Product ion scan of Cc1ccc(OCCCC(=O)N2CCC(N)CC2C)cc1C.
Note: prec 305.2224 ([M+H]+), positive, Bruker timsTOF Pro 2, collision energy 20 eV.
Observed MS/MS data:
abundant: 183.150,305.222 | less abundant: 98.097,115.123,191.107 | low abundance: 84.081,114.092,173.096
Collision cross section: 182.1
